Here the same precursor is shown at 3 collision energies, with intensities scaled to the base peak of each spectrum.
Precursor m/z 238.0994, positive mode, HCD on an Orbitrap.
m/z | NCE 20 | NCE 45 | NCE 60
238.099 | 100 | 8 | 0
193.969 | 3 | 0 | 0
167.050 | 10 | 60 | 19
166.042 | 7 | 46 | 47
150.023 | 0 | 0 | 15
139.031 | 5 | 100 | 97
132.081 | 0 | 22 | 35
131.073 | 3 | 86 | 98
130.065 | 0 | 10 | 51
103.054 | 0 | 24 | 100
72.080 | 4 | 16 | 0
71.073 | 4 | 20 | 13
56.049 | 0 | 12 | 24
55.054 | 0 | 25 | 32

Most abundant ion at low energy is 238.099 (C13H17ClNO+); at high energy it is 103.054 (C8H7+).
Which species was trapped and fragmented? [M+H-H2O]+
Dominant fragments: 166.042 C9H9ClN+; 150.023 C9H7Cl+; 139.031 C8H8Cl+; 132.081 C9H10N+; 131.073 C9H9N+; 130.065 C9H8N+; 103.054 C8H7+; 72.080 C4H10N+
Proposed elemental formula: C13H18ClNO2
Identify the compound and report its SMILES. CC(NC(C)(C)CO)C(=O)c1cccc(Cl)c1
Can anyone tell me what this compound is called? hydroxybupropion
